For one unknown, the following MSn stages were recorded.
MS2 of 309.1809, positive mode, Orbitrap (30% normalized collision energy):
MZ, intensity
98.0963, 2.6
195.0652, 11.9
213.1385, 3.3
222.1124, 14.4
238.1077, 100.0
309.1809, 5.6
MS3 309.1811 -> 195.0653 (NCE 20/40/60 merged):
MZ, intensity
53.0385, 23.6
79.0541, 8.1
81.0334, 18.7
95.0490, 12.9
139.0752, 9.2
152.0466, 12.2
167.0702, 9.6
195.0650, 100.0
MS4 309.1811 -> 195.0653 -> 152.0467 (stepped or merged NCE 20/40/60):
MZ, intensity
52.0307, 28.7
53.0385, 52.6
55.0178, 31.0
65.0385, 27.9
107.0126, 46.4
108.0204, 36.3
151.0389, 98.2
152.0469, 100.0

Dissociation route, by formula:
C16H25N2O4+ -(C6H14N2)-> C10H11O4+ -(C2H3O)-> C8H8O3+
- Adduct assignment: [M+H]+
- Which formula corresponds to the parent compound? C16H24N2O4
- Give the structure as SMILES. C1CCN(CCNC(=O)c2cc(OC)c(OC)c(OC)c2)C1
